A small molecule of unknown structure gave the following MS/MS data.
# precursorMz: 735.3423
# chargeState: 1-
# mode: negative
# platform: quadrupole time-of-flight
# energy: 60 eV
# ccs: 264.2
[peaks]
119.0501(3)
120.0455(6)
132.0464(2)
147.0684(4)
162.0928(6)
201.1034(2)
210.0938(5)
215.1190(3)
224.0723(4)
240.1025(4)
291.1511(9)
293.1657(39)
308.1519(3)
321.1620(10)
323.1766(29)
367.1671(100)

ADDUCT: [2M-H]-
FORMULA: C21H24N2O4
GROUPS: carboxylic acid, amide, methoxy, tertiary amine, benzene ring
SMILES: COc1ccc(CN2CCCN(C(=O)c3cccc(C(=O)O)c3)CC2)cc1
